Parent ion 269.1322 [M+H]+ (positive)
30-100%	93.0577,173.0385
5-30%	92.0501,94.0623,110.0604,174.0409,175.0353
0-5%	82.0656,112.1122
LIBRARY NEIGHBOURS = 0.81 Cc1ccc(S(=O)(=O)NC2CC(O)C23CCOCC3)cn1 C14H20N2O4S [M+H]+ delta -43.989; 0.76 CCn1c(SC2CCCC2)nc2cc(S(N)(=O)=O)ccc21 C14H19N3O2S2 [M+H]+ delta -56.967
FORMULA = C13H20N2O2S
GROUPS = sulfonamide, pyridine
SMILES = CCC1CCCC1NS(=O)(=O)c1ccc(C)nc1
INSTRUMENT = Bruker timsTOF Pro 2
COLLISION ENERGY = 40 eV
CCS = 165.7
